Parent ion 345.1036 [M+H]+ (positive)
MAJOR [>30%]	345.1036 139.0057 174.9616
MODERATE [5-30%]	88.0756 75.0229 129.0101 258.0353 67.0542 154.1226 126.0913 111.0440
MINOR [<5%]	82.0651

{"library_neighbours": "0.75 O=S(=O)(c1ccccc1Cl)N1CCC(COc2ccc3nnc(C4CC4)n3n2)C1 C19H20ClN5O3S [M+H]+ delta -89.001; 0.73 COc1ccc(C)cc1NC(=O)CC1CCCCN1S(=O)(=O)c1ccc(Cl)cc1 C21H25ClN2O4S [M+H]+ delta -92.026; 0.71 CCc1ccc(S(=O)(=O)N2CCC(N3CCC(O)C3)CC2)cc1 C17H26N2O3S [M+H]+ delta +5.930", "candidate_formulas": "C14H18F5O2P (-0.4 ppm), C15H21ClN2O3S (+0.5 ppm), C20H18ClFO2 (-4.7 ppm); 46 CHNOPSFCl formulas within 5 ppm", "formula": "C15H21ClN2O3S", "groups": "tertiary amine, sulfonamide, benzene ring, morpholine, aryl chloride", "smiles": "O=S(=O)(NCC1(N2CCOCC2)CCC1)c1ccccc1Cl", "instrument": "Orbitrap ID-X, MSn scans merged into one pseudo-MS2", "collision_energy": "NCE 20/40/45/60 merged"}
